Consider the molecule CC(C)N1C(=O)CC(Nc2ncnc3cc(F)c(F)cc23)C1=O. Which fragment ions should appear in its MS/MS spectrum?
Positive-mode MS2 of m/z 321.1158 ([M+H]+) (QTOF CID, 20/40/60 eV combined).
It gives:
165.0268 11 C8H3F2N2+
167.0416 7 C8H5F2N2+
181.0581 24
182.0532 55 C8H6F2N3+
194.0530 9 C9H6F2N3+
206.0529 7 C10H6F2N3+
207.0370 5 C10H5F2N2O+
208.0688 39 C10H8F2N3+
209.0674 10
234.0478 24 C11H6F2N3O+
279.0692 7 C12H9F2N4O2+
321.1168 100 C15H15F2N4O2+
